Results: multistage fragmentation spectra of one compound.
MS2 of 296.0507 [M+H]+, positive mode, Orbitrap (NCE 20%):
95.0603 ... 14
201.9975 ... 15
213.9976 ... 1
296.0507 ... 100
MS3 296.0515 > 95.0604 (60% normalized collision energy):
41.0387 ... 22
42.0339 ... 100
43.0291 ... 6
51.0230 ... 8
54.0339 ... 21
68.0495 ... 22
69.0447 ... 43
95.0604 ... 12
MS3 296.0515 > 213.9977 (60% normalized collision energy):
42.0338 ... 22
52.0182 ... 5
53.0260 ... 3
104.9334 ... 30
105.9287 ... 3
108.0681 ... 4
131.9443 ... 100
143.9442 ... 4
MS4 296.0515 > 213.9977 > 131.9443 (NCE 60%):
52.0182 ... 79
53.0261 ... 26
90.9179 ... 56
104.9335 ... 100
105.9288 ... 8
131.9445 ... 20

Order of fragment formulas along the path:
C11H15BrN5+ -(C6H8BrN3)-> C5H7N2+
C11H15BrN5+ -(C4H6N2)-> C7H9BrN3+
FORMULA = C11H14BrN5
SMILES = Cc1nc(C)c(Br)c(NCCc2ccn[nH]2)n1
